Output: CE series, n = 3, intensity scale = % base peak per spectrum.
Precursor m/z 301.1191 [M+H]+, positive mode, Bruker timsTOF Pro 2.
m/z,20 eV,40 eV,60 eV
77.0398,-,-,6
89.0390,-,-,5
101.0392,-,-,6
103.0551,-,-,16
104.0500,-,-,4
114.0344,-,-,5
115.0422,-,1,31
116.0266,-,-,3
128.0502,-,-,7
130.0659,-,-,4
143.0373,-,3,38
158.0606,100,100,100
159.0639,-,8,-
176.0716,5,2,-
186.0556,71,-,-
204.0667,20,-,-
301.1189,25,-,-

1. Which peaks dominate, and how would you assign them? 186.0556 C11H8NO2+, 158.0606 C10H8NO+, 143.0373 C9H5NO+, 115.0422 C8H5N+
2. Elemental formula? C16H16N2O4
3. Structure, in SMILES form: O(C)c1ccc2nc(C(=O)N(CC(=O)O)C3CC3)ccc2c1
4. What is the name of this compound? 2-[N-cyclopropyl-1-(6-methoxyquinolin-2-yl)formamido]acetic acid
